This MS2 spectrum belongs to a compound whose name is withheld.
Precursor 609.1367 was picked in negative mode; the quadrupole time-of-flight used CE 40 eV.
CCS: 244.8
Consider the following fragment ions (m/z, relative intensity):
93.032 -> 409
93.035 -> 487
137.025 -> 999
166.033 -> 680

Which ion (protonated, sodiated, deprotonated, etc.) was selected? [2M-H]-. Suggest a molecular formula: C15H15NO4S. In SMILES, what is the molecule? C(CNC(=O)c1ccc(C)s1)Oc1ccc(C(=O)O)cc1.
